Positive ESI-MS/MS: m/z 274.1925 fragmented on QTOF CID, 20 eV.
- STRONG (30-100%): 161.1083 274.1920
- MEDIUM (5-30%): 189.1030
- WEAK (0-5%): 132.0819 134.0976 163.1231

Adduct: [M+H]+
Neutral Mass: 273.1841
Precursor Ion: C16H24N3O+
Fragments: 189.1030 C11H13N2O+, 163.1231 C10H15N2+, 161.1083 C10H13N2+
Neutral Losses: C5H11N (piperidine) to 189.1030
Formula: C16H23N3O
Rdbe: 7
Groups: amide; tertiary amine; pyridine; piperidine
Smiles: O=C(CN(Cc1ccccn1)C1CC1)N1CCCCC1
Name: 2-{cyclopropyl[(pyridin-2-yl)methyl]amino}-1-(piperidin-1-yl)ethan-1-one
